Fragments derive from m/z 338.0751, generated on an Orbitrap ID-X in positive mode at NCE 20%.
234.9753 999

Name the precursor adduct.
[M+H]+
Candidate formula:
C16H20BrNO2
Which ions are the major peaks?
234.9753 C11H8BrO+
Tentative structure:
CCOCCCNCc1ccc(-c2ccc(Br)cc2)o1
